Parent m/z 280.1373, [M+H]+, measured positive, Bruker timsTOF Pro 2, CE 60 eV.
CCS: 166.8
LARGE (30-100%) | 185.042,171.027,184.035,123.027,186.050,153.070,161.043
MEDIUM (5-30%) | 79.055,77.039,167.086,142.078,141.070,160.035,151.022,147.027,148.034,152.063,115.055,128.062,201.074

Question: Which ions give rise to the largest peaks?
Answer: 185.042 C12H9S+, 184.035 C12H8S+, 171.027 C11H7S+
Question: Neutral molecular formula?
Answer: C15H21NO2S
Question: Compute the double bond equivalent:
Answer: 6
Question: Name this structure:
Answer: 2-(cyclopentylsulfanyl)-N-(2-hydroxyethyl)-5-methylbenzamide
Question: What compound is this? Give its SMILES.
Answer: Cc1ccc(SC2CCCC2)c(C(=O)NCCO)c1
